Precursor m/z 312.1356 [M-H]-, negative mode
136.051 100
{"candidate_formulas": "C17H19N3O3 (+0.8 ppm), C12H28ClN3S2 (+5.0 ppm), C11H24ClN3O5 (+7.8 ppm), C12H25FNO5P (-8.2 ppm), C10H24N3O6P (+8.3 ppm); 36 CHNOPSFCl formulas within 10 ppm", "formula": "C17H19N3O3", "precursor_ion": "C17H18N3O3-", "fragments": "136.051 C6H6N3O-", "smiles": "CCC(CNC(=O)c1cnnc(C)c1)(C(=O)O)c1ccccc1", "instrument": "Bruker timsTOF Pro 2", "collision_energy": "20 eV", "ccs": "174.9"}
